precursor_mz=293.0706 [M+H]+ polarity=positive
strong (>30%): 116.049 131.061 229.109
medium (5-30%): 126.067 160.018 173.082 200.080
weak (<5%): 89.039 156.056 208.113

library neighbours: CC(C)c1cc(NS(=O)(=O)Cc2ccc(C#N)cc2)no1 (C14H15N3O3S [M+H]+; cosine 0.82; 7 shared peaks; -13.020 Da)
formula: C12H12N4O3S
smiles: c1cc(CS(=O)(=O)Nc2noc(CC)n2)ccc1C#N
instrument: Bruker timsTOF Pro 2
collision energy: 20 eV
ccs: 158.1
